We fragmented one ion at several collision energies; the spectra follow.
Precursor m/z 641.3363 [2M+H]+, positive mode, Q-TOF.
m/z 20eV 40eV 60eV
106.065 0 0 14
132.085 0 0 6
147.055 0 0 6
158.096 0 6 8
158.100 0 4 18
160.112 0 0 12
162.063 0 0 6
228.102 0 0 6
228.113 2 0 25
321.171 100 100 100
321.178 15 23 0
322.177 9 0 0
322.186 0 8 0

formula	C19H20N4O
name	2-{[(1-phenylpyrrolidin-3-yl)methyl]amino}-3,4-dihydroquinazolin-4-one
smiles	O=c1[nH]c(NCC2CCN(c3ccccc3)C2)nc2ccccc12
